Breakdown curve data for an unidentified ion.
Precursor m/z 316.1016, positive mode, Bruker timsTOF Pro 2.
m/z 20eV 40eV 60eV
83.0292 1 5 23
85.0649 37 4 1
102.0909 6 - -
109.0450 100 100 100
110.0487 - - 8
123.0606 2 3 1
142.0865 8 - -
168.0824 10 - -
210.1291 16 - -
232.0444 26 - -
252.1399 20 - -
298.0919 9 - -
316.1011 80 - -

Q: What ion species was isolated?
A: [M+H]+
Q: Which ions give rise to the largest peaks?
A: 232.0444 C9H11FNO3S+, 109.0450 C7H6F+, 85.0649 C5H9O+
Q: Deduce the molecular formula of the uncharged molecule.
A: C14H18FNO4S
Q: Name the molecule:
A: 2-[(3-fluorophenyl)methanesulfonyl]-N-[(oxolan-2-yl)methyl]acetamide
Q: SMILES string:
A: O=S(=O)(CC(=O)NCC1CCCO1)Cc1cccc(F)c1
